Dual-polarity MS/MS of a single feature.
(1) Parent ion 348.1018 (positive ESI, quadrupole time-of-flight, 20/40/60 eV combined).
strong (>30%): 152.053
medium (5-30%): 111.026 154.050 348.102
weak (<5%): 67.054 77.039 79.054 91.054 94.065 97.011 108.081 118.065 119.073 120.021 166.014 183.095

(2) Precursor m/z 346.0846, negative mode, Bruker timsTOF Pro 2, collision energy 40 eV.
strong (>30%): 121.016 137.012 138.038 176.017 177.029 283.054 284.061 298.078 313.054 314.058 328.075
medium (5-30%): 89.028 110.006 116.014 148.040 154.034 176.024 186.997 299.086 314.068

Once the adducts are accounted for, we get 347.0945 from 348.1018 as [M+H]+; 347.0919 from 346.0846 as [M-H]-.
Determine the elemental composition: C16H17N3O4S
Formula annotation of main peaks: from the [M+H]+ precursor, 152.053 C8H10NS+
Suggested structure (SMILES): CN(Cc1nc2c(s1)CCCC2)C(=O)c1cccc([N+](=O)[O-])c1O
Name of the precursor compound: 2-hydroxy-N-methyl-3-nitro-N-[(4,5,6,7-tetrahydro-1,3-benzothiazol-2-yl)methyl]benzamide
